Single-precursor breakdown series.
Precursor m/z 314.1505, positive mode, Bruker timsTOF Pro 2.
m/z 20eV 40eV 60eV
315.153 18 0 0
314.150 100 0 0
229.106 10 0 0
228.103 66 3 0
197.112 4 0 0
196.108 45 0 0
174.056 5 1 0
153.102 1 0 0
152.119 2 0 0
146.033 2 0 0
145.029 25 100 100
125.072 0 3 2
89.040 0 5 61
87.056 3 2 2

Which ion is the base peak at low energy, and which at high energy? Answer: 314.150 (C17H20N3O3+) and 145.029 (C9H5O2+), respectively.
Precursor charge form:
[M+H]+
Assigned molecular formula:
C17H19N3O3
SMILES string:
o1c(C(=O)N2CCC(N3CCNC3=O)CC2)cc2ccccc12
